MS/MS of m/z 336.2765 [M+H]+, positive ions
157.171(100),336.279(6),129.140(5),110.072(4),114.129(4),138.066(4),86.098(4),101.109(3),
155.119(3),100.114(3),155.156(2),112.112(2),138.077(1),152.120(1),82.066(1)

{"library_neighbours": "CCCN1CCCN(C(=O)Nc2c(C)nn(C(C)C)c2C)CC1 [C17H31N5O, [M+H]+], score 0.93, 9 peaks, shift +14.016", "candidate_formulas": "C15H34FN5O2 (-1.3 ppm), C18H33N5O (+2.1 ppm), C17H38ClN3O (-3.3 ppm); 6 CHNOPSFCl formulas within 10 ppm", "formula": "C18H33N5O", "smiles": "Cc1nn(C(C)C)c(C)c1NC(=O)N1CCCN(CC(C)C)CC1", "instrument": "Bruker timsTOF Pro 2", "collision_energy": "stepped 20/40/60 eV", "ccs": "187.1"}
